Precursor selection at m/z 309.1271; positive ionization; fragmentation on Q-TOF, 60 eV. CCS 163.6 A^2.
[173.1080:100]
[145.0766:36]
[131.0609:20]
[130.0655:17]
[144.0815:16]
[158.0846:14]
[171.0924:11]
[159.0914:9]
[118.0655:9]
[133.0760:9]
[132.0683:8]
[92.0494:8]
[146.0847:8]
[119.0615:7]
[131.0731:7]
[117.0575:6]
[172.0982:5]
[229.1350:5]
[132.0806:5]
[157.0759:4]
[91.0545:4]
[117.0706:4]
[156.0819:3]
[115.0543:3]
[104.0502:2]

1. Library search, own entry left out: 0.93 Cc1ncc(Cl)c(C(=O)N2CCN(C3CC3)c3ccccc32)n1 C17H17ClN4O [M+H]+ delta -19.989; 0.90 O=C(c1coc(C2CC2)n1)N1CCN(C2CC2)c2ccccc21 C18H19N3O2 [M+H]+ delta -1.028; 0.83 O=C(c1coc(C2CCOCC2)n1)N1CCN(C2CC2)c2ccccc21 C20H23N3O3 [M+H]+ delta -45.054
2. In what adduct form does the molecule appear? [M+H]+
3. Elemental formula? C15H20N2O3S
4. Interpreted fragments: 173.1080 C11H13N2+; 145.0766 C9H9N2+; 144.0815 C10H10N+; 131.0609 C8H7N2+; 130.0655 C9H8N+
5. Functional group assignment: amide; sulfone; aniline nitrogen; benzene ring
6. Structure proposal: CC(C(=O)N1CCN(C2CC2)c2ccccc21)S(C)(=O)=O
